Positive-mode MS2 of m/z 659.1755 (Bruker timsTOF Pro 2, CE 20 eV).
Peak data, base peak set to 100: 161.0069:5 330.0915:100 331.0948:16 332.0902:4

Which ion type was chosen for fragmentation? [2M+H]+
Q: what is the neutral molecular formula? C16H15N3O3S
